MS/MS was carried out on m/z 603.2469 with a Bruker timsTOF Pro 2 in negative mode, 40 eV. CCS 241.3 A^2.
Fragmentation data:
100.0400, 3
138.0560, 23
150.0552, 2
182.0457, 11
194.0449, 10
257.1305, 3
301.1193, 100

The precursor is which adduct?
[2M-H]-
What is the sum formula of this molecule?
C16H18N2O4
Formula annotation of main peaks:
301.1193 C16H17N2O4-, 182.0457 C8H8NO4-, 138.0560 C7H8NO2-
Connectivity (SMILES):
O=C(NC1(C(=O)O)CC1)C1CC(=O)N(c2ccc(C)cc2)C1
What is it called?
1-[1-(4-methylphenyl)-5-oxopyrrolidine-3-amido]cyclopropane-1-carboxylic acid
